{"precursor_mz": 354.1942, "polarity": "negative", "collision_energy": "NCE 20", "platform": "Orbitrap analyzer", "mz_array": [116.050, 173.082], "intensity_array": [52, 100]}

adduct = [M-H]-
formula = C19H25N5O2
groups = amide; benzene ring
smiles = c1cc(-c2nnn(CC(=O)NC3CCCC34CCOCC4)n2)ccc1C
